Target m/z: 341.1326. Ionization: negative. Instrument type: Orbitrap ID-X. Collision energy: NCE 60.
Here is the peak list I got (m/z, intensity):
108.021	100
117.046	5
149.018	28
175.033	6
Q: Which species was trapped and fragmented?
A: [M-H]-
Q: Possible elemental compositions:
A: C19H22N2O2S (-0.9 ppm), C13H28Cl2N4S (-3.8 ppm), C11H21ClF2N6O2 (+4.7 ppm); 29 CHNOPSFCl formulas within 5 ppm
Q: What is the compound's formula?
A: C19H22N2O2S
Q: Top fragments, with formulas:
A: 175.033 C9H7N2S-, 149.018 C7H5N2S-, 108.021 C6H4O2-
Q: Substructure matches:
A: thioether; benzene ring; imidazole
Q: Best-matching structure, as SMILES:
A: CCC(C)Oc1ccc(OCCSc2nc3ccccc3[nH]2)cc1
